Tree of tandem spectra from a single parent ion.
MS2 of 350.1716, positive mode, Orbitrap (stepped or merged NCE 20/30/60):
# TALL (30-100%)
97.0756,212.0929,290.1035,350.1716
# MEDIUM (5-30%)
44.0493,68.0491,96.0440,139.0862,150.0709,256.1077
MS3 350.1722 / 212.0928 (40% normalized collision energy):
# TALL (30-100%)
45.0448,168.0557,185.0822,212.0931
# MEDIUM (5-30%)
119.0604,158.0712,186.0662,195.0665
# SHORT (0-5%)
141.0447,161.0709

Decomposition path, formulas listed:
C18H20N7O+, minus C7H10N2O gives C11H10N5+
Ionization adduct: [M+H]+. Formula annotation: C18H19N7O. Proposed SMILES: c1ccccc1-n1ncc2c(N3CC4(CC(=O)NCCN4)C3)ncnc21.
